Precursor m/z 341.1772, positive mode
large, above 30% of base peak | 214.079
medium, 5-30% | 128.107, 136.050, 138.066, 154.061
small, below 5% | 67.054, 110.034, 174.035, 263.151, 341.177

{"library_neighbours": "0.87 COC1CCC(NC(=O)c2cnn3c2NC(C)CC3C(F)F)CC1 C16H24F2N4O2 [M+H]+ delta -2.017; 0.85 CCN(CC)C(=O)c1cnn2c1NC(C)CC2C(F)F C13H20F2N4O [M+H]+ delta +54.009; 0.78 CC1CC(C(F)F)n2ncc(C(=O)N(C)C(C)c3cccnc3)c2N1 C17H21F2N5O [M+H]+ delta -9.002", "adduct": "[M+H]+", "candidate_formulas": "C16H22F2N4O2 (-3.4 ppm), C15H30Cl2N2O2 (+4.4 ppm), C12H18F2N10 (+4.5 ppm); 23 CHNOPSFCl formulas within 5 ppm", "formula": "C16H22F2N4O2", "smiles": "CC1CC(C(F)F)n2ncc(C(=O)N3CCOC4CCCC43)c2N1", "instrument": "Orbitrap ID-X", "collision_energy": "45% (normalized)"}
